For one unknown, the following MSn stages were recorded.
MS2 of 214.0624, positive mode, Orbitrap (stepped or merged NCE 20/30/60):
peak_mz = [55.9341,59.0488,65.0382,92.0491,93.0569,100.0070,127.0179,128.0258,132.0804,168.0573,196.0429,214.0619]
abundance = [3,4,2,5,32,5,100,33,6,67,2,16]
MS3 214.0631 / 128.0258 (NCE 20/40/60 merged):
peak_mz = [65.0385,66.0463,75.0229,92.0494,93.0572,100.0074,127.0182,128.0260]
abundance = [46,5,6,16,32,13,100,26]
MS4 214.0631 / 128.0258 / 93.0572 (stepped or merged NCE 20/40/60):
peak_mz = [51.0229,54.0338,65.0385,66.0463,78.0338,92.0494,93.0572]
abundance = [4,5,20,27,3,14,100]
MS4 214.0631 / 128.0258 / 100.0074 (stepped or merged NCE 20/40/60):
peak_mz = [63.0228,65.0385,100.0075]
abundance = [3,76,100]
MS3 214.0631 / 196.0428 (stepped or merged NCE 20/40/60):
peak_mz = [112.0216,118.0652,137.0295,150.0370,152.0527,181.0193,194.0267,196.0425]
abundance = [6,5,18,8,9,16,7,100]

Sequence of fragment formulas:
C10H13ClNO2+, minus C4H6O2 gives C6H7ClN+, minus Cl gives C6H7N+
C10H13ClNO2+, minus C4H6O2 gives C6H7ClN+, minus CH2N gives C5H5Cl+
ADDUCT	[M+H]+
FORMULA	C10H12ClNO2
SMILES	CC(C)(Nc1ccc(Cl)cc1)C(=O)O
